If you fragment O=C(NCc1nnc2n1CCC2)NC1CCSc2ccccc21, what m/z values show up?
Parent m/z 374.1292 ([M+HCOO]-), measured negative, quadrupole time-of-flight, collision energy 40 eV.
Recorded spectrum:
# TALL [30-100%]
136.023 [C7H6NS-] 164.054 [C9H10NS-]
# MEDIUM [5-30%]
109.013 [C6H5S-]
Ion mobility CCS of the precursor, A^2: 188.2
